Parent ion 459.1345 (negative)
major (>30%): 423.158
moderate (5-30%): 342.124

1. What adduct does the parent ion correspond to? [M+Cl]-
2. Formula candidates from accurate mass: C24H20N6O2 (+0.8 ppm), C19H23F3N6S (-1.4 ppm), C14H32ClF2N4O2PS (+2.5 ppm), C18H30FO8P (-2.7 ppm), C29H22F2O (+2.9 ppm); 90 CHNOPSFCl formulas within 5 ppm
3. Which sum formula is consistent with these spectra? C24H20N6O2
4. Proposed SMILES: Cc1ccc(-c2cc(C(=O)NCc3nncn3-c3ccccc3)c3c(C)noc3n2)cc1
5. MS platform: Orbitrap ID-X
6. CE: NCE 20%
